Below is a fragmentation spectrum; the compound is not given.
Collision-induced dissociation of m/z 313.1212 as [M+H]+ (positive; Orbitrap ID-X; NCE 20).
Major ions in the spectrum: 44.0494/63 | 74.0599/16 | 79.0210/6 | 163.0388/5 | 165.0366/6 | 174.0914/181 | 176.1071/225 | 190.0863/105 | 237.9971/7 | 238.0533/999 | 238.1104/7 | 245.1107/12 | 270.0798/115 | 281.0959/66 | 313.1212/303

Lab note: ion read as [M+H]+, so M = 313.1212 - 1.0073 = 312.1139 Da.
24 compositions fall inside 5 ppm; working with C14H20N2O4S (-1.5 ppm; RDBE 6).
Sub-formulas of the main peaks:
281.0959 C13H17N2O3S+, loss of methanol (CH4O)
270.0798 C12H16NO4S+, loss of C2H5N
238.0533 C11H12NO3S+, loss of C3H9NO
176.1071 C11H14NO+, loss of C3H7NO3S
174.0914 C11H12NO+, loss of C3H9NO3S
44.0494 C2H6N+, loss of C12H15NO4S
Portions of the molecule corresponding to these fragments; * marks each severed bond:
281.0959 *CCNS(=O)(=O)c1ccc(N2CCCCC2=O)cc1
238.0533 *S(=O)(=O)c1ccc(N2CCCCC2=O)cc1
176.1071 *c1ccc(N2CCCCC2=O)cc1
174.0914 *c1ccc(N2CCCCC2=O)cc1
Match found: C14H20N2O4S / COCCNS(=O)(=O)c1ccc(N2CCCCC2=O)cc1
